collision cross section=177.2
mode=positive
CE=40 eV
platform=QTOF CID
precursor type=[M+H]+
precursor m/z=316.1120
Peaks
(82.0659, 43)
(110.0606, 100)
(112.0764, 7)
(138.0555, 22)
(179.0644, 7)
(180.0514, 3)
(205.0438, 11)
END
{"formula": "C16H17N3O2S", "smiles": "CCc1nc(C)c(C(=O)Nc2nc3c(C)cc(C)cc3s2)o1"}
